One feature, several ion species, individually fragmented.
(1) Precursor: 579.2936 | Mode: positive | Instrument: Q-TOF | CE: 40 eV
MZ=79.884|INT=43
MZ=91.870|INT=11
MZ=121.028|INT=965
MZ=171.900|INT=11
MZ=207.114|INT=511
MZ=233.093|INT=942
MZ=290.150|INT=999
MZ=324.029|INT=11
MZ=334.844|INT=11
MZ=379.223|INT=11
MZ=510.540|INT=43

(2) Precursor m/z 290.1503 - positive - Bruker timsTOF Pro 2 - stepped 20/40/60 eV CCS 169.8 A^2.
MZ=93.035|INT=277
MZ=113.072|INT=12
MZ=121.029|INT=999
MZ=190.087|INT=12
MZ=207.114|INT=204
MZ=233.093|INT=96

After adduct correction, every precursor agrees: 289.1432 from 579.2936 as [2M+H]+; 289.1430 from 290.1503 as [M+H]+.
Give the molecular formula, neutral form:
C15H19N3O3
Exercise: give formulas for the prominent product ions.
from the [2M+H]+ precursor, 290.150 C15H20N3O3+, 233.093 C12H13N2O3+, 207.114 C11H15N2O2+, 121.028 C7H5O2+
Give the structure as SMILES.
c1c(O)cccc1C(=O)N1CCN(C(=O)NC2CC2)CC1
